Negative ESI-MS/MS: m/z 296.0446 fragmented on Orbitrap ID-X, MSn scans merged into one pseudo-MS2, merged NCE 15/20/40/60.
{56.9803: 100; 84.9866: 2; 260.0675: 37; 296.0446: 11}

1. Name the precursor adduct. [M+Cl]-
2. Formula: C10H13F2N3OS
3. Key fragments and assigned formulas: 260.0675 C10H12F2N3OS-
4. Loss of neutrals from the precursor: ClH (hydrogen chloride) to 260.0675
5. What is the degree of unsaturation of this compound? 5
6. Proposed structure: C1CCC(CNC(=O)c2cnns2)CC1(F)F
